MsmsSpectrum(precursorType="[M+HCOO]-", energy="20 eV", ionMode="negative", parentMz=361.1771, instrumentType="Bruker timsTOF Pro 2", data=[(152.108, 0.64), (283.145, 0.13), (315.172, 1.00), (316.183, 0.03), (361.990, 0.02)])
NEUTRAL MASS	316.1787
FORMULA	C18H24N2O3
SMILES	COC(=O)CC(NC(=O)CC1CC2CCC1C2)c1ccncc1
